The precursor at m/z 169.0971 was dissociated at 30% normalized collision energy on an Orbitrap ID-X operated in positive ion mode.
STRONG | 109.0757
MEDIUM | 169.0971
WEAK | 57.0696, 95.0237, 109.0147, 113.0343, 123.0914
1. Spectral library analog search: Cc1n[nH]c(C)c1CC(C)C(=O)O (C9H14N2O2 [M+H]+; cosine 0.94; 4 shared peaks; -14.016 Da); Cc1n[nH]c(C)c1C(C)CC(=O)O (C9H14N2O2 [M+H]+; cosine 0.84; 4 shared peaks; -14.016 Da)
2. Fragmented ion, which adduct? [M+H]+
3. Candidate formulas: C8H12N2O2 (-0.3 ppm)
4. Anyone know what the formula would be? C8H12N2O2
5. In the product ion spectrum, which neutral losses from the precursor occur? C2H4O2 (acetic acid) to 109.0757
6. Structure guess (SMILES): Cc1nn(C)cc1CCC(=O)O
7. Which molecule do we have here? 3-(1,3-dimethyl-1H-pyrazol-4-yl)propanoic acid
